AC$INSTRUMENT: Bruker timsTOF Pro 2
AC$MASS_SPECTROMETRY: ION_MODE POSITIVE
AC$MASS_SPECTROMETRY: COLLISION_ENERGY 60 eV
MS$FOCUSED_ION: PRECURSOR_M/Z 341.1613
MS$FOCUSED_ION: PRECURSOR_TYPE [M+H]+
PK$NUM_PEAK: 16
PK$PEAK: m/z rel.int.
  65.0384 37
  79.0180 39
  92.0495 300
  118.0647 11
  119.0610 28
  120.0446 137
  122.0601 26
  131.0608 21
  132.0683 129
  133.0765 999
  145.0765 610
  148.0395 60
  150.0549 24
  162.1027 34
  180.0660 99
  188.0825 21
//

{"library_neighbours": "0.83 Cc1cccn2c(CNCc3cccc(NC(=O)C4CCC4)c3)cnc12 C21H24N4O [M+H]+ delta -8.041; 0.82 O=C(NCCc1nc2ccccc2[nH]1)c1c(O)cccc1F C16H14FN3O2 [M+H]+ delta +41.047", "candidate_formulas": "C11H26ClN6O2P (-0.9 ppm), C18H20N4O3 (+1.4 ppm), C16H22F2N4S (+2.1 ppm), C12H21N8O2P (+4.5 ppm); 52 CHNOPSFCl formulas within 10 ppm", "formula": "C18H20N4O3", "fragments": "145.0765 C9H9N2+, 133.0765 C8H9N2+, 92.0495 C6H6N+", "groups": "ester; amide; methoxy; benzene ring; imidazole", "smiles": "COC(=O)c1c(C)[nH]c(C(=O)NCCc2nc3ccccc3[nH]2)c1C"}
